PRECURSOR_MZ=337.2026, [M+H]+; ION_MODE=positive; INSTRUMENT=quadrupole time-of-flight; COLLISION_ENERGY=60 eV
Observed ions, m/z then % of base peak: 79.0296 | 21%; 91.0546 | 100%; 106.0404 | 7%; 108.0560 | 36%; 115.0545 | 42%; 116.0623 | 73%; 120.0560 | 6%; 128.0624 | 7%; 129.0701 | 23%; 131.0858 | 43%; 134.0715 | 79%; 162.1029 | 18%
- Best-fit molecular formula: C20H24N4O
- Annotated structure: Cc1ccc(C2CC2)c(C(=O)NC2CCCN(c3ncccn3)C2)c1
